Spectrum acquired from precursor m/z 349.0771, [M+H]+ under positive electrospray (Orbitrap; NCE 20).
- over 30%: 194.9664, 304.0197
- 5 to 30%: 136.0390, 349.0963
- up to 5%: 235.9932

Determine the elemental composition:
C17H17ClN2O2S
Assign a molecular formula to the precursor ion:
C17H18ClN2O2S+
Annotated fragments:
304.0197 C15H11ClNO2S+, 194.9664 C9H4ClOS+, 136.0390 C7H6NO2+
Losses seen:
C2H7N (dimethylamine or ethylamine) to 304.0197
Canonical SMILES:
CN(C)C(CNC(=O)c1sc2ccccc2c1Cl)c1ccco1
